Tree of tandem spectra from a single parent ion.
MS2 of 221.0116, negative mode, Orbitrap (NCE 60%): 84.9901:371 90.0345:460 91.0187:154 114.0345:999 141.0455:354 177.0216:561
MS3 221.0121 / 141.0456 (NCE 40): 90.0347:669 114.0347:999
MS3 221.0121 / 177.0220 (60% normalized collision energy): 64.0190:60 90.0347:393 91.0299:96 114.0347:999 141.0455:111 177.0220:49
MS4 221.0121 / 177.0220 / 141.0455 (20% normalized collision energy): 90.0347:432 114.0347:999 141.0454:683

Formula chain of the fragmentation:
C10H6ClN2O2-, minus CHClO2 gives C9H5N2-
C10H6ClN2O2-, minus CO2 gives C9H6ClN2-, minus ClH gives C9H5N2-
1. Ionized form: [M-H]-
2. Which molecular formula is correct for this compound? C10H7ClN2O2
3. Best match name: 5-(3-chlorophenyl)-1H-pyrazole-4-carboxylic acid
4. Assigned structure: O=C(O)c1cn[nH]c1-c1cccc(Cl)c1
